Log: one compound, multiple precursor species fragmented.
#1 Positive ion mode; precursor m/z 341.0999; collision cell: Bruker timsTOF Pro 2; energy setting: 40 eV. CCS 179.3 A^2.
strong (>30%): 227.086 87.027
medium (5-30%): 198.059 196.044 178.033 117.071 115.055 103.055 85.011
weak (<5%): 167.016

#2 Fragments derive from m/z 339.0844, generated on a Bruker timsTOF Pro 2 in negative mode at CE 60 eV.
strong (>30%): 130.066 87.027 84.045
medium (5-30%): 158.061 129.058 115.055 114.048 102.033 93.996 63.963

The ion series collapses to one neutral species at 340.0926 from 341.0999 as [M+H]+; 340.0917 from 339.0844 as [M-H]-.
Formula	C15H20N2O3S2
Fragments	from the [M-H]- precursor, 130.066 C9H8N-; 114.048 C9H6-; 93.996 CH4NO2S-; 87.027 C4H7S-; 84.045 C4H6NO-
Smiles	c1cc2c(c(S(=O)(=O)NC)c1)CCN(C(=O)C1CCSC1)C2
